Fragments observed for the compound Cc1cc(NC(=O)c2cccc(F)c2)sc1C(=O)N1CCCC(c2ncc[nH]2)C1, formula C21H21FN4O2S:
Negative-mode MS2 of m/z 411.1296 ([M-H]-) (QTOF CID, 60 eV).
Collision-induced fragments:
strong (>30%): 150.104 [C8H12N3-]
medium (5-30%): 111.015 148.089 234.039 [C12H9FNOS-]
weak (<5%): 81.046 [C4H5N2-] 93.046 [C5H5N2-] 95.031 [C6H4F-] 138.002 [C6H4NOS-]
